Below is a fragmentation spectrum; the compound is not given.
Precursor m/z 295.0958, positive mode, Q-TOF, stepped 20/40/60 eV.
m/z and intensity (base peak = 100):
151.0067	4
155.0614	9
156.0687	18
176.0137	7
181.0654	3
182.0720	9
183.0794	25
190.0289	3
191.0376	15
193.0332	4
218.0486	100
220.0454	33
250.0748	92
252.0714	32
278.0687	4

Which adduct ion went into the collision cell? [M+H]+. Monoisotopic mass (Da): 294.0884. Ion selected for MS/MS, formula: C13H16ClN4O2+. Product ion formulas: 250.0748 C12H13ClN3O+, 218.0486 C11H9ClN3+, 191.0376 C10H8ClN2+. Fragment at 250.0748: C12H13ClN3O+. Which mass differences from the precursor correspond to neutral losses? CH3NO (formamide (or NH3 + CO)) to 250.0748. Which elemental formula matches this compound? C13H15ClN4O2. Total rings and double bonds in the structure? 8. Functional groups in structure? amide, methoxy, aniline nitrogen, nitrile, pyridine, pyrrolidine, aryl chloride. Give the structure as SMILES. COC1CC(C(N)=O)N(c2ncc(Cl)c(C)c2C#N)C1.
